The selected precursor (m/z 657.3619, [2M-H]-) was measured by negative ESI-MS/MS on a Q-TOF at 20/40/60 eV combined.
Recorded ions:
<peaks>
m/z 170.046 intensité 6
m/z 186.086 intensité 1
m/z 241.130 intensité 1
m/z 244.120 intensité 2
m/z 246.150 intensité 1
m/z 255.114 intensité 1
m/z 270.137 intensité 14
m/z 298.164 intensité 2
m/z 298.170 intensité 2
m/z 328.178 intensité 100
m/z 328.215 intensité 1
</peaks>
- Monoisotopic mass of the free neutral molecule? 329.1852
- What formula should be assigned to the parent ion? C34H45N10O4-
- Major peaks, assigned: 328.178 C17H22N5O2-; 270.137 C14H16N5O-
- Assignment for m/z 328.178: C17H22N5O2-
- What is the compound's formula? C17H23N5O2
- SMILES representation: OCC1CC(Nc2nc3cccnc3nc2NC2CC(CO)C2)C1
